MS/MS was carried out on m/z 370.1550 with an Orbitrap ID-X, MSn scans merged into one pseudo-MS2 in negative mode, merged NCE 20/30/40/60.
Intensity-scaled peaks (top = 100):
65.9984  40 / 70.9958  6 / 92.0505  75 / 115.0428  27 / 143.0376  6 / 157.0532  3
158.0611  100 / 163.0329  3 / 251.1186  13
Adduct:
[M-H]-
Best-matching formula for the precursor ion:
C23H20N3O2-
Interpreted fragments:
158.0611 C10H8NO-, 115.0428 C8H5N-, 92.0505 C6H6N-
m/z 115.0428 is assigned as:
C8H5N-
Seeing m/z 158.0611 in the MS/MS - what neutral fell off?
C13H12N2O
Formula:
C23H21N3O2
Which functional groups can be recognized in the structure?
amide, lactam, aniline nitrogen, benzene ring
Output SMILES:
CC1(CC(=O)Nc2ccccc2)Nc2ccccc2C(=O)N1c1ccccc1
